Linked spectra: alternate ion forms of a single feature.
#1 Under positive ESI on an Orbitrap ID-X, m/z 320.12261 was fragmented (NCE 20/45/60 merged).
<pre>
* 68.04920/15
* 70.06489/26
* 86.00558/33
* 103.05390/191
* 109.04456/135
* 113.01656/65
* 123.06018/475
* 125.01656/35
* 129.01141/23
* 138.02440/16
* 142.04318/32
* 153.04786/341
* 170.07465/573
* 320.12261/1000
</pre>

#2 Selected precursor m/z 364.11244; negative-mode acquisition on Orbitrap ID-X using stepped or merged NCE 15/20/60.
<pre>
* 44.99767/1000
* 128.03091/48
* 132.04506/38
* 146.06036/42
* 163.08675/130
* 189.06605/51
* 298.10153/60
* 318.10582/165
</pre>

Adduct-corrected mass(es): 319.1153 from 320.12261 as [M+H]+, 319.1142 from 364.11244 as [M+HCOO]-.
- Formula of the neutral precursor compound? C16H18FN3OS
- Assign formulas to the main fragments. from the [M+HCOO]- precursor, 318.10582 C16H17FN3OS-; 298.10153 C16H16N3OS-; 146.06036 C9H8NO-
- Which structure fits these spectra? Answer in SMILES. O=C(CCc1ccccc1F)NC1CCN(c2nccs2)C1
